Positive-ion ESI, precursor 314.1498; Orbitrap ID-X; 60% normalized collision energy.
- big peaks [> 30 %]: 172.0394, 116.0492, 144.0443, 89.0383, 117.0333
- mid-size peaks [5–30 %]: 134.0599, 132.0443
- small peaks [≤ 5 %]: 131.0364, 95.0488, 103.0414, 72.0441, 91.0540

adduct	[M+H]+
formula	C17H19N3O3
groups	amide; benzene ring; pyrrolidine
smiles	CN(C)C(=O)C1CCCN1C(=O)c1ocnc1-c1ccccc1
